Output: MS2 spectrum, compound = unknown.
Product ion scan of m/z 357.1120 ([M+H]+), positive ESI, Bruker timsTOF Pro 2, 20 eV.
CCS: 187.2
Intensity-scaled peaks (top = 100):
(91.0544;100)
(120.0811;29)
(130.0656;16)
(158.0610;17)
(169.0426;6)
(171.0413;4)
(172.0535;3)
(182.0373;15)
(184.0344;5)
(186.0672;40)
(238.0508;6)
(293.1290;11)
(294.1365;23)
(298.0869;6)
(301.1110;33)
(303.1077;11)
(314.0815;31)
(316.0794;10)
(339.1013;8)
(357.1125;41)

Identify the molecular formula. C18H17ClN4O2
2D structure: COc1cc(Cl)c(C)cc1NC(=O)c1cn(Cc2ccccc2)nn1
